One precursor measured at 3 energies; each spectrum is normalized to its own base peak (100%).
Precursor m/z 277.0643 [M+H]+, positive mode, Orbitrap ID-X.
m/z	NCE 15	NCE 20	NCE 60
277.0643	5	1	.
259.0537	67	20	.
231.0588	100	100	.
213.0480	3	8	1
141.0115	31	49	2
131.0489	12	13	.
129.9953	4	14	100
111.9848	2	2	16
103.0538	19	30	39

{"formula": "C13H12N2O3S", "smiles": "c1ccc(C(CNC(=O)c2cscn2)C(=O)O)cc1", "name": "2-phenyl-3-[(1,3-thiazol-4-yl)formamido]propanoic acid"}
